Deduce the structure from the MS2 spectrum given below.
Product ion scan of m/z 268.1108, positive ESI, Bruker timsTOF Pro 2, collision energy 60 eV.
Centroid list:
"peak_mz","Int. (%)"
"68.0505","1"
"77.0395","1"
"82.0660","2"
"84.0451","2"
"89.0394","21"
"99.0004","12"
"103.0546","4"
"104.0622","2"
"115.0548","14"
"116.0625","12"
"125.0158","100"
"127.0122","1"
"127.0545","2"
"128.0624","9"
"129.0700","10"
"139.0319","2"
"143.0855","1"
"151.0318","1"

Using [M+H]+, the arithmetic 268.1108 - 1.0073 gives 267.1035 Da for M.
With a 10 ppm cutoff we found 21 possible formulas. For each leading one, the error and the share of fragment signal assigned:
C9H15F2N3O4 +1.7 ppm, 79%
C12H17N3O2S -2.3 ppm, 40%
C14H18ClNO2 +3.4 ppm, 97%
C13H18NO3P +4.1 ppm, 99%
C12H14FN3O3 +6.0 ppm, 40%
While C14H18ClNO2 and C13H18NO3P explain an equal share of the peaks, the assignment goes to C14H18ClNO2 (+3.4 ppm, RDBE 6).
Fragment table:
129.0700 C10H9+, loss of C4H10ClNO2
125.0158 C7H6Cl+, loss of C7H13NO2; chlorobenzyl
116.0625 C9H8+, loss of C5H11ClNO2
115.0548 C9H7+, loss of C5H12ClNO2
89.0394 C7H5+, loss of C7H14ClNO2
ID: O=C(O)CCN1CCCC1Cc1ccccc1Cl  FORMULA: C14H18ClNO2
